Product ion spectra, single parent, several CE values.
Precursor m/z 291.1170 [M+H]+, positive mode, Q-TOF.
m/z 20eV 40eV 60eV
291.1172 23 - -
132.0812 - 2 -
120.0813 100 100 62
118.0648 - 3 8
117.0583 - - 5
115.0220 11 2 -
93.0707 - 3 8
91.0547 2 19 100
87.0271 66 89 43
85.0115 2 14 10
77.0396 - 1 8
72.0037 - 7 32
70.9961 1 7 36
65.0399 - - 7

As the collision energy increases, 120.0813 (C8H10N+) gives way to 91.0547 (C7H7+) as the dominant ion.
FRAGMENTS	120.0813 C8H10N+, 115.0220 C5H7OS+, 91.0547 C7H7+, 87.0271 C4H7S+, 85.0115 C4H5S+, 72.0037 C3H4S+, 70.9961 C3H3S+
FORMULA	C15H18N2O2S
SMILES	CSC1(C(=O)N2CC(=O)N(C)c3ccccc3C2)CC1
